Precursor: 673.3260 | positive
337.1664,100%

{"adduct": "[2M+H]+", "formula": "C19H20N4O2", "fragments": "337.1664 C19H21N4O2+", "instrument": "Bruker timsTOF Pro 2", "collision_energy": "20 eV", "ccs": "246.3"}
